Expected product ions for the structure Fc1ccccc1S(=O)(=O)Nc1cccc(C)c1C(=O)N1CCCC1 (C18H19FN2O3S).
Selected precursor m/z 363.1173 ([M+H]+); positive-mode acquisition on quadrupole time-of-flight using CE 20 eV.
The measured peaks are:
big peaks, over 30%: m/z 72.081 [C4H10N+] 292.044 [C14H11FNO3S+] 363.117 [C18H20FN2O3S+]
mid-size peaks, 5 to 30%: m/z 294.042
small peaks, up to 5%: m/z 204.126 [C12H16N2O+] 227.075 228.081
Collision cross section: 176.0
